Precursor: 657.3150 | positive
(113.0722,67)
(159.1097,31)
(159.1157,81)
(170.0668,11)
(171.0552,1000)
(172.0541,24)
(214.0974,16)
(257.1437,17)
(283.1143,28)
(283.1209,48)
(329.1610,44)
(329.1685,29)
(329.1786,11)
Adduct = [2M+H]+
Formula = C17H20N4O3
Fragments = 283.1209 C15H15N4O2+, 171.0552 C10H7N2O+, 113.0722 C5H9N2O+
Smiles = CCOC(=O)N1CCN(C(=O)c2cc(-c3ccccc3)[nH]n2)CC1
Instrument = Bruker timsTOF Pro 2
Collision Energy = 60 eV
Ccs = 269.7
